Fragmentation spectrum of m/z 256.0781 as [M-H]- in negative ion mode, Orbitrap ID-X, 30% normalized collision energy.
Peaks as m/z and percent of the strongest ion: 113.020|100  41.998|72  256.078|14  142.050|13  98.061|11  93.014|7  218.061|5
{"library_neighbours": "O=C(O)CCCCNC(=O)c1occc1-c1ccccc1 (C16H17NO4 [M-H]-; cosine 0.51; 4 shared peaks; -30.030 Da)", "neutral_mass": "257.0863", "formula": "C12H13F2NO3", "fragments": "218.061 C12H9FNO2-, 142.050 C6H8NO3-, 113.020 C6H3F2-, 98.061 C5H8NO-, 93.014 C6H2F-, 41.998 CNO-", "diagnostic_ions": "41.998 = cyanate", "rdbe": "6", "smiles": "O=C(O)CCCCNC(=O)c1cc(F)ccc1F"}
